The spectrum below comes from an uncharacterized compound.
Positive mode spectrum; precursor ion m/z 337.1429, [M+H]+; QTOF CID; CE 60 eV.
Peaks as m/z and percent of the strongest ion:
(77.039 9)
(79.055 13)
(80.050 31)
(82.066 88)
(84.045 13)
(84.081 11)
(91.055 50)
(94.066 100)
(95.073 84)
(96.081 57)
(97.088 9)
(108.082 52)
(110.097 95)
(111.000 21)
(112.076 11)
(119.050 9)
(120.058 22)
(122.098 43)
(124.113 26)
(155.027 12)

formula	C16H21ClN4O2
name	1-[2-(2-chlorophenoxy)ethyl]-3-[(1H-1,2,3-triazol-1-yl)methyl]piperidin-3-ol
smiles	OC1(Cn2ccnn2)CCCN(CCOc2ccccc2Cl)C1
